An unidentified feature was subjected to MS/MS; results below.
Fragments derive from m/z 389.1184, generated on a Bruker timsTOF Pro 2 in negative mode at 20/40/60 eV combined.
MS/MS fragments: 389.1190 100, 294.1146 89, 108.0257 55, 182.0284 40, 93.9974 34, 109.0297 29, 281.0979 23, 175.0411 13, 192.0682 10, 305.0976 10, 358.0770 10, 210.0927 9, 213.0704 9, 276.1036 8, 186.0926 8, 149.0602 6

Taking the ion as [M-H]-, the neutral mass is 389.1184 + 1.0073 = 390.1257 Da.
The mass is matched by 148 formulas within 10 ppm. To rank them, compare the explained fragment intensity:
C12H22N8O3S2 +0.1 ppm, 100%
C17H16F2N6O3 +1.2 ppm, 100%
C19H22N2O5S +1.9 ppm, 100%
Coverage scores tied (C19H22N2O5S, C12H22N8O3S2); formula set to C19H22N2O5S (+1.9 ppm, RDBE 10).
Fragment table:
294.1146 C18H16NO3-, loss of CH5NO2S
281.0979 C13H17N2O3S-, loss of C6H4O2
192.0682 C10H10NO3-, loss of C9H11NO2S
182.0284 C8H8NO2S-, loss of C11H13NO3
175.0411 C10H7O3-, loss of C9H14N2O2S
109.0297 C6H5O2-, loss of C13H16N2O3S
93.9974 CH4NO2S-, loss of C18H17NO3
Cleaved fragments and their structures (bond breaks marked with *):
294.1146 *Cc1ccccc1CNC(=O)C1Oc2ccccc2OC1C
281.0979 *C(C)C(*)C(=O)NCc1ccccc1CS(=O)(=O)NC
192.0682 *NC(=O)C1Oc2ccccc2OC1C
182.0284 *c1ccccc1CS(=O)(=O)NC
Formula C19H22N2O5S - structure CNS(=O)(=O)Cc1ccccc1CNC(=O)C1Oc2ccccc2OC1C.
